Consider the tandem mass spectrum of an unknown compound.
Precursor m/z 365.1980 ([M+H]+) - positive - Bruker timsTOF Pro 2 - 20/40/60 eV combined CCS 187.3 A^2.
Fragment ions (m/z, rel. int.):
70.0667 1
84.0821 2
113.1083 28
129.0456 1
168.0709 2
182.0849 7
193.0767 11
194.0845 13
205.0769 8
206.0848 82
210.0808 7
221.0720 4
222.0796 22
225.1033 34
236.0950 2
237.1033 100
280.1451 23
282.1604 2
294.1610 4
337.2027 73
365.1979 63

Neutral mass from [M+H]+: 365.1980 - 1.0073 = 364.1907 Da.
Accurate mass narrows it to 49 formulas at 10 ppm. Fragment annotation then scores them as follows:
C21H24N4O2 +2.2 ppm, 91%
C13H28N6O4S +4.0 ppm, 86%
C14H21FN10O +6.4 ppm, 85%
Selected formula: C21H24N4O2 (error +2.2 ppm, RDBE 12).
Key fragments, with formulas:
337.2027 C20H25N4O+, loss of carbon monoxide (CO)
237.1033 C15H13N2O+, loss of C6H12N2O
225.1033 C14H13N2O+, loss of C7H12N2O
206.0848 C14H10N2+, loss of C7H15N2O2
113.1083 C6H13N2+, loss of C15H12N2O2
Bond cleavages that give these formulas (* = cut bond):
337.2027 *NCCCN(Cc1nc2ccccc2n1-c1ccc(OC)cc1)C(*)C
237.1033 *Cc1nc2ccccc2n1-c1ccc(OC)cc1
225.1033 *c1nc2ccccc2n1-c1ccc(OC)cc1
206.0848 *Cc1nc2ccccc2n1-c1ccc(*)cc1
In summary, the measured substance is COc1ccc(-n2c(CN3CCCNC(=O)C3C)nc3ccccc32)cc1, of composition C21H24N4O2.
WARNING: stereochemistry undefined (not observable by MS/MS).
